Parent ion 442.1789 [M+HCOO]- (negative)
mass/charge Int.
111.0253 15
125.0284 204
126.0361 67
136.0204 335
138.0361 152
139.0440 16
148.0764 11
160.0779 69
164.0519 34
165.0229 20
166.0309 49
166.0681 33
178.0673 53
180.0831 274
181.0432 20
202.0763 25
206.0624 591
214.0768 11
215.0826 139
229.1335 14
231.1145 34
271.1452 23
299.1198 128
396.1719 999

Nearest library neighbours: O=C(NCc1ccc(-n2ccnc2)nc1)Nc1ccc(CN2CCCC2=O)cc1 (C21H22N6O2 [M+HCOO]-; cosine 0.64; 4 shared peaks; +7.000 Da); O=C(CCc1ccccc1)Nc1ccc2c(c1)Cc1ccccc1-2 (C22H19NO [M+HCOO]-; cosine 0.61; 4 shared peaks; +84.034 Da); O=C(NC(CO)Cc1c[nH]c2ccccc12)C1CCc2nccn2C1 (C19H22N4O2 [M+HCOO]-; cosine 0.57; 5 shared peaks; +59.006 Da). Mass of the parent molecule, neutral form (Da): 397.1802. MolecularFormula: C22H24FN3O3. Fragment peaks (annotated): 396.1719 C22H23FN3O3-, 206.0624 C11H9FNO2-, 180.0831 C10H11FNO-, 136.0204 C7H3FNO-, 125.0284 C6H4FNO-. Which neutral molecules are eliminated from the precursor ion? CH2O2 (formic acid from the adduct) to 396.1719. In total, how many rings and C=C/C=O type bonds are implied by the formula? 12. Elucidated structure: CC1CN(CC(=O)NCc2cccc(C(=O)NC3CC3)c2)c2cccc(F)c2O1. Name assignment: N-cyclopropyl-3-{[2-(8-fluoro-2-methyl-3,4-dihydro-2H-1,4-benzoxazin-4-yl)acetamido]methyl}benzamide. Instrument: Bruker timsTOF Pro 2. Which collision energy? 40 eV. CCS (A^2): 203.4.
